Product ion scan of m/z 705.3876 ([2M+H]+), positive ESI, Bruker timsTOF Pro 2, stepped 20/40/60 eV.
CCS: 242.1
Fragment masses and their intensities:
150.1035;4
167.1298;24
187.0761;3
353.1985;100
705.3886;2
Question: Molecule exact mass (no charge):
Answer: 352.1899
Question: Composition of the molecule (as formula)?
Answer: C20H24N4O2
Question: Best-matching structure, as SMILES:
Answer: Cn1c(CNC(=O)C2CC23CCOc2ccccc23)nnc1C1CCC1
